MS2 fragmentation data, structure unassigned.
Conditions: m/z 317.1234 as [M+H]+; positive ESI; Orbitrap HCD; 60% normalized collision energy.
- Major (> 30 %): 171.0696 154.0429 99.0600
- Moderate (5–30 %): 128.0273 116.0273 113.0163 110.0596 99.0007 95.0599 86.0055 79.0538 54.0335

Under [M+H]+, neutral M equals 317.1234 - 1.0073 = 316.1161 Da.
Note: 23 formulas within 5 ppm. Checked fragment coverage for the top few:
C11H20F3N2O3P -0.8 ppm, 95%
C16H17FN4S +1.0 ppm, 94%
C15H19ClF2N2O +2.3 ppm, 89%
C13H18F2N4OS -2.6 ppm, 100%
Since C13H18F2N4OS explains more fragment intensity than any rival, it was chosen (-2.6 ppm, RDBE 6).
Reading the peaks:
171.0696 C6H11N4S+, loss of C7H8F2O
154.0429 C6H8N3S+, loss of C7H11F2NO
128.0273 C4H6N3S+, loss of C9H13F2NO
116.0273 C3H6N3S+, loss of C10H13F2NO
113.0163 C4H5N2S+, loss of C9H14F2N2O
110.0596 C6H8NO+, loss of C7H11F2N3S
99.0600 C6H8F+, loss of C7H11FN4OS
79.0538 C6H7+, loss of C7H12F2N4OS
54.0335 C3H4N+, loss of C10H15F2N3OS
Parts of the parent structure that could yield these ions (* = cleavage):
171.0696 *NC1CN(c2nnc(C)s2)C1
154.0429 *C1CN(c2nnc(C)s2)C1
116.0273 *N(*)c1nnc(C)s1
54.0335 *C1CN(*)C1
Final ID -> Cc1nnc(N2CC(NC(=O)C3CCC(F)(F)CC3)C2)s1 | C13H18F2N4OS
